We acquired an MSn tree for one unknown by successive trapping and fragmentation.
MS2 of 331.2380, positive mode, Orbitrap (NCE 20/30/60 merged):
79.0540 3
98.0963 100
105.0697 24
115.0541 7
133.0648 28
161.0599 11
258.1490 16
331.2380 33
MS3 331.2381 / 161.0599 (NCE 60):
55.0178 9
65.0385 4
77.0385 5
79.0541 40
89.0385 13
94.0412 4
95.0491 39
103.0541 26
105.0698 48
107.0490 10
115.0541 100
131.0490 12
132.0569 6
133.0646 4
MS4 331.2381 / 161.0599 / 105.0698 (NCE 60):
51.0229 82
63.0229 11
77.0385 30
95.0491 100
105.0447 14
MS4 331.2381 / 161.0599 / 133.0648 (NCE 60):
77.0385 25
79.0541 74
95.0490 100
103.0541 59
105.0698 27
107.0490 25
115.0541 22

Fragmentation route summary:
C20H31N2O2+, minus C10H22N2 gives C10H9O2+, minus C2O2 gives C8H9+
C20H31N2O2+, minus C10H22N2 gives C10H9O2+, minus CO gives C9H9O+
Question: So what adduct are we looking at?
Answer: [M+H]+
Question: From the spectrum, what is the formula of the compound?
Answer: C20H30N2O2
Question: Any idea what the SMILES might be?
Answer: CCN(CC)CC1CCN(C(=O)C2CC2c2cccc(O)c2)CC1
